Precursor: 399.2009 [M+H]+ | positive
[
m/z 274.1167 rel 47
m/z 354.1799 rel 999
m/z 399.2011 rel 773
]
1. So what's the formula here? C19H25F3N4O2
2. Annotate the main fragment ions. 354.1799 C18H23F3N3O+; 274.1167 C12H15F3N3O+
3. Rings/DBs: 8
4. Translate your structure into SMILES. Cc1ncc(C(F)(F)F)cc1C(=O)N1CCN(C2(C(N)=O)CCCCC2)CC1
5. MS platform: Bruker timsTOF Pro 2
6. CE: 20 eV
7. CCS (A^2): 196.7
